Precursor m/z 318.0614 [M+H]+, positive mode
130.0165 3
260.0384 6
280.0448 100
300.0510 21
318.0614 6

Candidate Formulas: C13H11ClF3N3O (-0.5 ppm), C8H17ClFN5OS2 (-1.8 ppm), C10H21Cl2N3S2 (-4.0 ppm); 32 CHNOPSFCl formulas within 5 ppm
Formula: C13H11ClF3N3O
Smiles: OC(CNc1ncc(Cl)cn1)(c1ccccc1)C(F)(F)F
Instrument: Orbitrap ID-X
Collision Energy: 30% (normalized)
